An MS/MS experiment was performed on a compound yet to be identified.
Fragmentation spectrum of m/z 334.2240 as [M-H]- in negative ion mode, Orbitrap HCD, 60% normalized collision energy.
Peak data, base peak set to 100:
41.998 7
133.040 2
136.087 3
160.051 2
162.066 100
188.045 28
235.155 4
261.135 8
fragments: 261.135 C13H17N4O2-, 235.155 C12H19N4O-, 188.045 C9H6N3O2-, 162.066 C8H8N3O-, 41.998 CNO-
diagnostic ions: 41.998 = cyanate
formula: C17H29N5O2
rdbe: 6
smiles: CCN(CC)C(=O)Nc1cc(NC(=O)N(CC)CC)c(C)nc1C
